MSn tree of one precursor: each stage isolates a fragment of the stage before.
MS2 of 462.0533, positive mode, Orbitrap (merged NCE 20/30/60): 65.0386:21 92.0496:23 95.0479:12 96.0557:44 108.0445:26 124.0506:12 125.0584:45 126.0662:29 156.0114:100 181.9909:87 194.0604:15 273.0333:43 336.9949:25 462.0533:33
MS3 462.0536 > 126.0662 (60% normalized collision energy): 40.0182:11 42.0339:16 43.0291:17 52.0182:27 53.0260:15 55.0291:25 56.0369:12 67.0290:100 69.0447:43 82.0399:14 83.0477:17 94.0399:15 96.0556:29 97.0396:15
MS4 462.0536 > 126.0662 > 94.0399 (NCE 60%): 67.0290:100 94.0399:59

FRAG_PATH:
C18H16N5O6S2+ -(C13H8N2O5S2)-> C5H8N3O+ -(CH4O)-> C4H4N3+
ADDUCT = [M+H]+
FORMULA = C18H15N5O6S2
CLASS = Benzene and substituted derivatives / Benzenesulfonamides
SMILES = COc1nccnc1NS(=O)(=O)c1ccc(NC(=O)C=Cc2ccc([N+](=O)[O-])s2)cc1
NAME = Necrosulfonamide
